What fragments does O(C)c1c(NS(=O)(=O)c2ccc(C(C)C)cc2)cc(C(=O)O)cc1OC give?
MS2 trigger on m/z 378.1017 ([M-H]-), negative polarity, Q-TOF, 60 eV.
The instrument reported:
peakList = {93.022: 16.9, 119.087: (37.0, "C9H11-"), 136.041: (7.9, "C7H6NO2-"), 159.082: 20.0, 183.049: (81.8, "C9H11O2S-"), 196.077: 9.9, 197.084: 8.5, 212.108: 27.8, 240.103: 6.3, 274.055: (9.7, "C14H12NO3S-"), 276.070: (100.0, "C14H14NO3S-"), 304.065: (26.0, "C15H14NO4S-")}
